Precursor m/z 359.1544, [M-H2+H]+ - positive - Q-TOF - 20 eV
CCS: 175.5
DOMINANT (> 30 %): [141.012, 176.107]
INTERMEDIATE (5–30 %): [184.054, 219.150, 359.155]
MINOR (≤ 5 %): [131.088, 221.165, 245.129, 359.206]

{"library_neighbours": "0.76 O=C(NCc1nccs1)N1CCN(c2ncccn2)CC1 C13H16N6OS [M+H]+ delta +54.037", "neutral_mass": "360.1620", "candidate_formulas": "C18H24N4O2S (+2.2 ppm), C10H20F4N8O2 (-4.9 ppm), C14H28Cl2F2N4 (-8.7 ppm); 73 CHNOPSFCl formulas within 10 ppm", "formula": "C18H24N4O2S", "smiles": "Cc1cnc(NC(=O)N(C)CC2(O)CCN(Cc3ccccc3)C2)s1"}
